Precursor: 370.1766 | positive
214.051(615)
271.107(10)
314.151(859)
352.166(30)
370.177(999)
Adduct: [M+H]+
Formula: C20H23N3O4
Precursor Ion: C20H24N3O4+
Smiles: CCC(=O)N1CCCN(C(=O)c2cccc(NC(=O)c3ccco3)c2)CC1
Name: N-[3-(4-propanoyl-1,4-diazepane-1-carbonyl)phenyl]furan-2-carboxamide
Instrument: Bruker timsTOF Pro 2
Collision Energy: 20 eV
Ccs: 182.3
